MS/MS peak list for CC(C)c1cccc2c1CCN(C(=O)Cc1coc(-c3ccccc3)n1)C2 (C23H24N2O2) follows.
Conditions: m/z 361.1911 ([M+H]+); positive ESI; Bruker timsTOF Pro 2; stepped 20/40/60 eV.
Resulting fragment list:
strong (>30%): 103.0547 [C8H7+] 361.1919 [C23H25N2O2+]
medium (5-30%): 77.0387 [C6H5+] 105.0339 105.0703 [C8H9+] 117.0704 [C9H9+] 119.0860 [C9H11+] 129.0704 [C10H9+] 130.0676 [C9H8N+] 131.0842 [C10H11+] 134.0971 [C9H12N+] 144.0937 [C11H12+] 147.1174 [C11H15+] 158.0606 [C10H8NO+] 159.1175 [C12H15+] 176.1442 [C12H18N+] 186.0556 [C11H8NO2+] 258.1493
weak (<5%): 91.0546 [C7H7+]
CCS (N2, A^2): 196.6
